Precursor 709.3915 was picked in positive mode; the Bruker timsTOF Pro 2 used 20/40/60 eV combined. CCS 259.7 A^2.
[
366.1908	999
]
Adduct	[2M+Na]+
Neutral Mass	343.2008
Formula	C18H25N5O2
Fragments	366.1908 C18H25N5NaO2+
Rdbe	9
